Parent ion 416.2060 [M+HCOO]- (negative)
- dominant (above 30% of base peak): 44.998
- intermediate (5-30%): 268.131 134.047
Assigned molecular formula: C18H25N7O2. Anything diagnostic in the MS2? 134.047 = deprotonated adenine. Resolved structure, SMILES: CC(CO)(CO)Cn1cnc2c(N3CCCC(c4ccn[nH]4)C3)ncnc21. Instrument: Orbitrap ID-X. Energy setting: 60% (normalized).
